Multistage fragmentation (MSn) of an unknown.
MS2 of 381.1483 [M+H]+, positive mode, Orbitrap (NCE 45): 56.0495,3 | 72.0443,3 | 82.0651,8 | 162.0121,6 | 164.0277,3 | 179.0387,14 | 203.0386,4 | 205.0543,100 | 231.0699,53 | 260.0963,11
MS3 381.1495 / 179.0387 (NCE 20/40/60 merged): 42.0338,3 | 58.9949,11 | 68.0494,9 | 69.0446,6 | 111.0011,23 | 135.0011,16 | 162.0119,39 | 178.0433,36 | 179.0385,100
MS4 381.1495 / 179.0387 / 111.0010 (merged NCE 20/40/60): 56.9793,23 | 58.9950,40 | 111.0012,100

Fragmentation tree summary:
C19H21N6OS+, minus C12H14N2O gives C7H7N4S+
1. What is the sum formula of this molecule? C19H20N6OS
2. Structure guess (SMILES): O=C(CN1CCN(c2ccnc(-c3nccs3)n2)CC1)Nc1ccccc1
